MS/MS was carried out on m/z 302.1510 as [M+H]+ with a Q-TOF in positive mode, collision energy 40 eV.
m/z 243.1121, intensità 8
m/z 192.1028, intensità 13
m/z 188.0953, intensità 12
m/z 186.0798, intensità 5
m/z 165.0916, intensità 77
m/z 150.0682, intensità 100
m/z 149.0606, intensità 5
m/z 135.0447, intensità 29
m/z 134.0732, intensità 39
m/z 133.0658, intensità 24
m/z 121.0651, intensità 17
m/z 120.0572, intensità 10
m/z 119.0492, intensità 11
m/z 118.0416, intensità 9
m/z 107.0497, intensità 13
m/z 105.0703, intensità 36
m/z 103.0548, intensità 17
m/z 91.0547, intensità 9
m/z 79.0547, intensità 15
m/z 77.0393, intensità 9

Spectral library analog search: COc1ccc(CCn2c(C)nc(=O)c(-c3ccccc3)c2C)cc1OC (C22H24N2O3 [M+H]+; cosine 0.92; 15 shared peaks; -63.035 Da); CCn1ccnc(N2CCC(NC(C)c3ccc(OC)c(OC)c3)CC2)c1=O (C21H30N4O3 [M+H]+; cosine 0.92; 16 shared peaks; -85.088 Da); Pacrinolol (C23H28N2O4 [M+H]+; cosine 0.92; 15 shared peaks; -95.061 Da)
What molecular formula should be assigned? C16H19N3O3
Peak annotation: 165.0916 C10H13O2+; 150.0682 C7H8N3O+; 135.0447 C8H7O2+; 134.0732 C7H8N3+; 105.0703 C8H9+
Can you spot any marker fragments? 121.0651 = methoxybenzyl, 107.0497 = hydroxybenzyl
Output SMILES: CCc1nc(C#N)c(NCCc2ccc(OC)c(OC)c2)o1
